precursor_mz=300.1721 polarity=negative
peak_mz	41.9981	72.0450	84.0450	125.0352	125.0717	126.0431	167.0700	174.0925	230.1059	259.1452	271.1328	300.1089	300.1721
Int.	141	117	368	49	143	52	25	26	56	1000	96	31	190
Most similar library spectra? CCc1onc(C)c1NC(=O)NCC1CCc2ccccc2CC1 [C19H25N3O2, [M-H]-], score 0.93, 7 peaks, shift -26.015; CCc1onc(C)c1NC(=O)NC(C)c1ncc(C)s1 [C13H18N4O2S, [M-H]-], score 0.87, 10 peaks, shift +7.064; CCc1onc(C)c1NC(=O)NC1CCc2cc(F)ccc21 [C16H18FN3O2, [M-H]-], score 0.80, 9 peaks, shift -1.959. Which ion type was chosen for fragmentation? [M-H]-. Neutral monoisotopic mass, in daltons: 301.1790. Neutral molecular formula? C17H23N3O2. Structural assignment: CCc1onc(C)c1NC(=O)NC(C)c1cc(C)cc(C)c1. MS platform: Orbitrap ID-X. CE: NCE 15%.
